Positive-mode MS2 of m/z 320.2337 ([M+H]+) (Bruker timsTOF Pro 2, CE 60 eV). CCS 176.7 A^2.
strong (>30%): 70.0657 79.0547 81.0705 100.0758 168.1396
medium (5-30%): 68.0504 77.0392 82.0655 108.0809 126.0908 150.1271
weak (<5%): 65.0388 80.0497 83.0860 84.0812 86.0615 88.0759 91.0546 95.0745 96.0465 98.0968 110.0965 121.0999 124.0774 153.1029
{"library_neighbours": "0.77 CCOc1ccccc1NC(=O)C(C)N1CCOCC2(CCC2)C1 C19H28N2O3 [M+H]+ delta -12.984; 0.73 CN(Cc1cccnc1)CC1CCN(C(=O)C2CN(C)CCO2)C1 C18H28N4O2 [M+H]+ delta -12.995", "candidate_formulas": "C18H29N3O2 (+1.4 ppm), C17H34ClNO2 (-4.3 ppm), C16H28F3N3 (+9.1 ppm), C13H27F2N7 (-10.0 ppm); 11 CHNOPSFCl formulas within 10 ppm", "formula": "C18H29N3O2", "diagnostic_ions": "70.0657 = pyrrolinium (proline/pyrrolidine immonium)", "rdbe": "6", "smiles": "CN(C)Cc1cc(OC2CCN(C3CCCCC3O)C2)ccn1"}
